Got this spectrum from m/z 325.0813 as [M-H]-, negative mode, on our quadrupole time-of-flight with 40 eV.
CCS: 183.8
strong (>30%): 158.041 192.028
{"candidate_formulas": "C18H15FN2OS (-1.0 ppm), C11H19ClN2O7 (+1.5 ppm), C12H22O6S2 (+8.6 ppm); 80 CHNOPSFCl formulas within 10 ppm", "formula": "C18H15FN2OS", "fragments": "192.028 C10H7FNS-", "smiles": "c1cccc(C(=O)NCc2nc(-c3ccc(F)cc3)c(C)s2)c1"}
